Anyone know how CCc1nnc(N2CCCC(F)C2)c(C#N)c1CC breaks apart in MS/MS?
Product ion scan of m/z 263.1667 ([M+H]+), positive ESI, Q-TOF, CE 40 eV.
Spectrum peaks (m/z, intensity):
# m, 5–30 %
134.0722 146.0726 147.0797 162.1007 177.1143 199.0990 200.1071 201.1149 216.1502 236.1566 243.1612 263.1674
# s, > 30 %
189.1142 215.1298
